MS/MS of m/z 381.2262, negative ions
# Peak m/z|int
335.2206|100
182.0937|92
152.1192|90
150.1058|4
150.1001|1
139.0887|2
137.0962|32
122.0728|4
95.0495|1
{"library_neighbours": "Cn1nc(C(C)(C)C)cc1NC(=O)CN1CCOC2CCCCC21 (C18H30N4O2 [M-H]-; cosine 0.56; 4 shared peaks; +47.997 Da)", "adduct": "[M+HCOO]-", "formula": "C16H28N6O2", "rdbe": "6", "groups": "amide, tertiary amine, urea, piperidine, pyrazole", "smiles": "N1(CC(N)=O)CCC(NC(=O)Nc2cc(C(C)(C)C)nn2C)CC1", "name": "2-(4-{[(3-tert-butyl-1-methyl-1H-pyrazol-5-yl)carbamoyl]amino}piperidin-1-yl)acetamide", "instrument": "Bruker timsTOF Pro 2", "collision_energy": "20/40/60 eV combined", "ccs": "205.6"}
